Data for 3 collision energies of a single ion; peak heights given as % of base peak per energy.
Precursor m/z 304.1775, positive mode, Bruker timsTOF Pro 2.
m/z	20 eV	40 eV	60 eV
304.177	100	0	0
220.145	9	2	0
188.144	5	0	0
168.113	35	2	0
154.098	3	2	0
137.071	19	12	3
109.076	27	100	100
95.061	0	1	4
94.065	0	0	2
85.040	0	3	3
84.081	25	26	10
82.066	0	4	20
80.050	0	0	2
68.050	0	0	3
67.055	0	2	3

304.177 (C15H22N5O2+) is most intense at low collision energy but is overtaken by 109.076 (C6H9N2+) at high collision energy.
Q: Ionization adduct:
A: [M+H]+
Q: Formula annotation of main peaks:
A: 168.113 C8H14N3O+; 137.071 C7H9N2O+; 109.076 C6H9N2+; 84.081 C5H10N+; 82.066 C5H8N+
Q: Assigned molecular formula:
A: C15H21N5O2
Q: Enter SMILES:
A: Cc1c(CC(=O)NC2CCCC2Oc2cn[nH]c2)cnn1C
